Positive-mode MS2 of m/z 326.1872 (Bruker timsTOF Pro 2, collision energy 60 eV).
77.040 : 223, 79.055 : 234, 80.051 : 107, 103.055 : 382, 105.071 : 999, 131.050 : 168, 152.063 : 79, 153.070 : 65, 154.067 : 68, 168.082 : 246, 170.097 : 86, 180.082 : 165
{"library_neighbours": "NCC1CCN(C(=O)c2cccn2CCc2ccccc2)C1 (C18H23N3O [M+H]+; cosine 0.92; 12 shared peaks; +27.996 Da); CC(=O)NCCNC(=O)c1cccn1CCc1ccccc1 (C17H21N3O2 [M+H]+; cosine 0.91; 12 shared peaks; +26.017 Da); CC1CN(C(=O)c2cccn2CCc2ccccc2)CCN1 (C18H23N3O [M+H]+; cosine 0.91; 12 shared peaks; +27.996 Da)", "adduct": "[M+H]+", "candidate_formulas": "C17H28NO3P (-2.3 ppm), C19H23N3O2 (+2.8 ppm), C14H24ClN7 (+5.4 ppm); 27 CHNOPSFCl formulas within 10 ppm", "formula": "C19H23N3O2", "diagnostic_ions": "77.040 = phenyl", "smiles": "CC1NC(=O)CCC1NC(=O)c1cccn1CCc1ccccc1"}
